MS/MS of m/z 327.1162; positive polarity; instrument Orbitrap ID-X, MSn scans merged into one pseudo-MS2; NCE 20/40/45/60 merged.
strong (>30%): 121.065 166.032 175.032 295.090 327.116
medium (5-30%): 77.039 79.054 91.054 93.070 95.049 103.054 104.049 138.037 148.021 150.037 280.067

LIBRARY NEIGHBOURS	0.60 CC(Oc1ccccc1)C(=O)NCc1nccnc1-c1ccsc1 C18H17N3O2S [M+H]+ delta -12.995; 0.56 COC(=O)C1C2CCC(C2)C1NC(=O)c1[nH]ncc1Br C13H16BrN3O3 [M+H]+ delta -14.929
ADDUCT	[M+H]+
CANDIDATE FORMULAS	C18H18N2O2S (+0.1 ppm), C9H20FN6O2PS (-0.3 ppm), C10H22N4O4S2 (+2.1 ppm), C15H16F6O (-4.9 ppm); 33 CHNOPSFCl formulas within 5 ppm
FORMULA	C18H18N2O2S
FRAGMENTS	295.090 C17H15N2OS+; 175.032 C9H7N2S+; 121.065 C8H9O+; 103.054 C8H7+; 95.049 C6H7O+
SMILES	COCCc1ccc(Oc2ncnc3sc4c(c23)CCC4)cc1
